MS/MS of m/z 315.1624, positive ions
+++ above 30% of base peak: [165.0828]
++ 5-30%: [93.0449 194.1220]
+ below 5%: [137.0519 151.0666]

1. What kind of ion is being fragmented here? [M+H]+
2. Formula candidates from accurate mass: C17H19FN4O (+2.7 ppm), C10H27N4O3PS (+3.1 ppm), C13H24F2O6 (+3.3 ppm), C12H19F5N4 (+6.8 ppm); 34 CHNOPSFCl formulas within 10 ppm
3. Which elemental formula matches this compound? C17H19FN4O
4. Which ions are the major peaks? 194.1220 C11H15FN2+, 165.0828 C9H10FN2+, 93.0449 C5H5N2+
5. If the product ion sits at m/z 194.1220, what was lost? C6H5N2O
6. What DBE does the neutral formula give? 10
7. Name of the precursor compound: 6-fluoro-4-(5-methylpyrazine-2-carbonyl)-1-propyl-1,2,3,4-tetrahydroquinoxaline
8. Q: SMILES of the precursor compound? CCCN1CCN(C(=O)c2cnc(C)cn2)c2cc(F)ccc21
9. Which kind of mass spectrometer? Bruker timsTOF Pro 2
10. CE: 40 eV
11. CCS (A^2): 172.2
